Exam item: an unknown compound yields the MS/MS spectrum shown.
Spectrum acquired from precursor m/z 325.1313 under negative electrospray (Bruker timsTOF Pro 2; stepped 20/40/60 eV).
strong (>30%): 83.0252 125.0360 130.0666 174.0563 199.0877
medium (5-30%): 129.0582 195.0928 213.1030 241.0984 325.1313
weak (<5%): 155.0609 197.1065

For [M-H]- the neutral molecule weighs 325.1313 + 1.0073 = 326.1386.
10 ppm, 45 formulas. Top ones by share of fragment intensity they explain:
C17H18N4O3 +2.1 ppm, 99%
C12H19ClN8O +4.7 ppm, 96%
C11H19N8O2P +5.3 ppm, 98%
C10H15FN10O2 +6.8 ppm, 98%
Fragment-based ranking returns C17H18N4O3; error = +2.1 ppm, RDBE = 11.
Product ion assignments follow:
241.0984 C14H13N2O2-, loss of C3H4N2O
199.0877 C12H11N2O-, loss of C5H6N2O2
130.0666 C9H8N-, loss of C8H9N3O3
125.0360 C5H5N2O2-, loss of C12H12N2O
83.0252 C3H3N2O-, loss of C14H14N2O2
This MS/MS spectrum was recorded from Cc1ccc2cc(C(=O)N3CCOC(c4nnc(C)o4)C3)[nH]c2c1, which has the formula C17H18N4O3.
